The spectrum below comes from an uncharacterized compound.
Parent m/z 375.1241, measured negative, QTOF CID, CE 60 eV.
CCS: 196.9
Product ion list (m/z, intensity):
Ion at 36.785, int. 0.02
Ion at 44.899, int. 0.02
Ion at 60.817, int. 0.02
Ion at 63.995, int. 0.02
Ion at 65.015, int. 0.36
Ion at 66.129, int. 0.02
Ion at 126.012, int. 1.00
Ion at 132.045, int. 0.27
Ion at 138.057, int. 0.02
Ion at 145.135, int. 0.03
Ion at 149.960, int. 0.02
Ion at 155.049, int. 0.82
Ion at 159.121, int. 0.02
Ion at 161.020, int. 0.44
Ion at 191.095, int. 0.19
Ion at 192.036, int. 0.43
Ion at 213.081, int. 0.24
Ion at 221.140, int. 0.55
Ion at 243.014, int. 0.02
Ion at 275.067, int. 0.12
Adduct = [M-H]-
Formula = C18H21ClN4O3
Smiles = Cc1nc(C(=O)N2CCCCC2CCC(=O)O)nn1-c1ccccc1Cl
Name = 3-{1-[1-(2-chlorophenyl)-5-methyl-1H-1,2,4-triazole-3-carbonyl]piperidin-2-yl}propanoic acid
